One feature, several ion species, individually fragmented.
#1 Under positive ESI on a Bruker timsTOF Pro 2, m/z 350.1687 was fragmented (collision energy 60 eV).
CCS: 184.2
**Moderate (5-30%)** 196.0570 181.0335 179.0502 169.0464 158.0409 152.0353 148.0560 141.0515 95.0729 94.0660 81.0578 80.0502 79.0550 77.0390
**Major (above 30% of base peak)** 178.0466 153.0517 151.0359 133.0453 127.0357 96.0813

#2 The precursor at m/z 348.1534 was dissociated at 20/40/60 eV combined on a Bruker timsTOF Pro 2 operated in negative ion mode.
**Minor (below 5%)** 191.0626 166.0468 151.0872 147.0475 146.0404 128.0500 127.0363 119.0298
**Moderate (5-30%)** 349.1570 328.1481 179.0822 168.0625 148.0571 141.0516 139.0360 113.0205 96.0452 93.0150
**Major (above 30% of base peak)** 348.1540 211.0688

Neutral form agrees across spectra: 349.1614 from 350.1687 as [M+H]+, 349.1607 from 348.1534 as [M-H]-.
formula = C18H21F2N3O2
fragments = from the [M-H]- precursor, 211.0688 C10H9F2N2O-, 168.0625 C9H8F2N-, 148.0571 C9H7FN-, 113.0205 C6H3F2-, 93.0150 C6H2F-
smiles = CCC(NC(=O)N1CCc2c(F)ccc(F)c2C1)c1c(C)noc1C
